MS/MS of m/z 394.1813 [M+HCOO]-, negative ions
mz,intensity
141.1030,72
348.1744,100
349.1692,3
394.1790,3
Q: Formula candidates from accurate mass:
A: C18H27N3O2S (+2.0 ppm), C15H25F2N3O4 (+5.1 ppm), C19H28NO3P (+6.9 ppm); 39 CHNOPSFCl formulas within 10 ppm
Q: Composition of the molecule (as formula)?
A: C18H27N3O2S
Q: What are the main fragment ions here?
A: 348.1744 C18H26N3O2S-; 141.1030 C7H13N2O-
Q: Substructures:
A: amide; urea; piperidine; thiophene
Q: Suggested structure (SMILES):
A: NC(=O)CC1CCCN(C(=O)NCC2(c3cccs3)CCCC2)C1
Q: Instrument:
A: Bruker timsTOF Pro 2
Q: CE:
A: 20/40/60 eV combined
Q: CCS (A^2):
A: 203.3
